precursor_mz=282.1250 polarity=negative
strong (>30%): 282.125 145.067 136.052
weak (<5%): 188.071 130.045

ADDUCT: [M-H]-
CANDIDATE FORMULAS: C16H17N3O2 (+0.7 ppm), C10H22ClN3O4 (+8.5 ppm), C14H16F3N3 (+9.3 ppm); 22 CHNOPSFCl formulas within 10 ppm
FORMULA: C16H17N3O2
PRECURSOR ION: C16H16N3O2-
SMILES: CCc1ccc2occ(C(=O)NCCc3cn[nH]c3)c2c1
NAME: 5-ethyl-N-[2-(1H-pyrazol-4-yl)ethyl]-1-benzofuran-3-carboxamide
INSTRUMENT: Bruker timsTOF Pro 2
COLLISION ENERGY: 20 eV
CCS: 165.9
